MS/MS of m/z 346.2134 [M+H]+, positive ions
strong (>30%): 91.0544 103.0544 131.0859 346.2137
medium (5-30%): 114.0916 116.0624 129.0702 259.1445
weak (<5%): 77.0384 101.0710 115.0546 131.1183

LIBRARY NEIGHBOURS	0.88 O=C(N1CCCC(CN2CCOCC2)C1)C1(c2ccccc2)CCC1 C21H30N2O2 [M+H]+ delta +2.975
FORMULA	C19H27N3O3
PRECURSOR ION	C19H28N3O3+
DIAGNOSTIC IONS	77.0384 = phenyl
SMILES	O=C(CNC(=O)C1(c2ccccc2)CCC1)NCCN1CCOCC1
INSTRUMENT	Bruker timsTOF Pro 2
COLLISION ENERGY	20/40/60 eV combined
CCS	177.9
